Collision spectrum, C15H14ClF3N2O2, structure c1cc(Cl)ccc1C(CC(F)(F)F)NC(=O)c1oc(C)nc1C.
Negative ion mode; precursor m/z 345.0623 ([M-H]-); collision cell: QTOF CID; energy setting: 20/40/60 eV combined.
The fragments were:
m/z (Th): 345.062, 248.010, 285.045, 96.046, 139.051, 261.044, 121.041, 183.003, 135.001, 325.056, 178.006, 228.004
Relative intensity: 100, 23, 22, 13, 12, 12, 6, 5, 5, 5, 4, 4
ann: C15H13ClF3N2O2-, C10H6ClF3NO-, C15H10ClN2O2-, C5H6NO-, C6H7N2O2-, C13H10ClN2O2-, C6H5N2O-, -, C8H4Cl-, C15H12ClF2N2O2-, C9H5ClNO-, C10H5ClF2NO-
